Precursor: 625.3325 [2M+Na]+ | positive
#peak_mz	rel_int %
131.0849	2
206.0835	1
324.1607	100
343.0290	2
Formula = C15H27NO3S
Precursor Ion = C30H54N2NaO6S2+
Name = 2-(1,1-dioxo-1lambda6-thiolan-3-yl)-N-[(4-ethylcyclohexyl)methyl]acetamide
Smiles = CCC1CCC(CNC(=O)CC2CCS(=O)(=O)C2)CC1
Instrument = Bruker timsTOF Pro 2
Collision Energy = 20/40/60 eV combined
Ccs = 248.6
